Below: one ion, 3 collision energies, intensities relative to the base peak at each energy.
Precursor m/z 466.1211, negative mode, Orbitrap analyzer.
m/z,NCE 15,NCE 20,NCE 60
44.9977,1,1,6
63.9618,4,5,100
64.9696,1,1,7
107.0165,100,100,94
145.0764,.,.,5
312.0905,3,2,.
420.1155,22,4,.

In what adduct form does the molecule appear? [M+HCOO]-. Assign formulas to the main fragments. 420.1155 C20H23ClN3O3S-; 63.9618 O2S-. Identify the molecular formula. C20H24ClN3O3S. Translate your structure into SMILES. C(C)CS(=O)(=O)N1CCCc2cc(NC(=O)NCc3ccc(Cl)cc3)ccc21.
